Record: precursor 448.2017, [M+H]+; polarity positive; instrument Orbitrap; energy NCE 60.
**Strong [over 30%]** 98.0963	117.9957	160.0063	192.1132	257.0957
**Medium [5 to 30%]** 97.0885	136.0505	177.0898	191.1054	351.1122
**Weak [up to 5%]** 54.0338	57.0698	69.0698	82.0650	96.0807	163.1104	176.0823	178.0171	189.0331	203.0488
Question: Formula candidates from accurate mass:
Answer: C21H29N5O4S (+0.9 ppm), C16H32F3N5O2S2 (-1.2 ppm), C16H33NO13 (-1.7 ppm), C20H33NO8S (+3.9 ppm); 83 CHNOPSFCl formulas within 5 ppm
Question: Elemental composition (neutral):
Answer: C21H29N5O4S
Question: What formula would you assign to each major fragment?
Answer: 257.0957 C11H17N2O3S+; 192.1132 C10H14N3O+; 191.1054 C10H13N3O+; 160.0063 C5H6NO3S+; 136.0505 C6H6N3O+; 117.9957 C3H4NO2S+; 98.0963 C6H12N+; 97.0885 C6H11N+
Question: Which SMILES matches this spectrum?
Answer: Cc1noc(C)c1S(=O)(=O)N1CCC(COc2ccc3nc(C(C)(C)C)cn3n2)CC1
